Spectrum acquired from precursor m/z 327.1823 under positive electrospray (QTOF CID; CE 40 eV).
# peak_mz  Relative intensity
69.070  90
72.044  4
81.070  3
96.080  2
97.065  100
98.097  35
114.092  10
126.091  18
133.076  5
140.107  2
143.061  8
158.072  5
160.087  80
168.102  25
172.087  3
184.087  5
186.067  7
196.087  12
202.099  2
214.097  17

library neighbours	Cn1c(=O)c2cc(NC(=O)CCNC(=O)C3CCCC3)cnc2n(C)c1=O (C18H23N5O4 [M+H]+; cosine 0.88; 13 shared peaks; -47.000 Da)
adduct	[M+H]+
neutral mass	326.1743
formula	C18H22N4O2
fragments	214.097 C12H12N3O+, 196.087 C12H10N3+, 168.102 C9H14NO2+, 160.087 C9H10N3+, 126.091 C7H12NO+, 98.097 C6H12N+, 97.065 C6H9O+, 69.070 C5H9+
rdbe	10
smiles	O=C(CCNC(=O)C1CCCC1)Nc1cccc(-c2ccn[nH]2)c1
name	3-(cyclopentylformamido)-N-[3-(1H-pyrazol-5-yl)phenyl]propanamide
